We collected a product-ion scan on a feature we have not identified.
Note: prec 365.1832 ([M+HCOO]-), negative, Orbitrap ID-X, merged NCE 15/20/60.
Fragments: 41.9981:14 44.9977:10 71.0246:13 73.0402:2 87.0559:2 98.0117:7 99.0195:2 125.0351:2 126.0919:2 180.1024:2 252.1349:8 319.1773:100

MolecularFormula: C16H24N4O3
Best-matching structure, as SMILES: CC(NC(=O)C1CCCCC1)C(=O)NCc1nc(C2CC2)no1
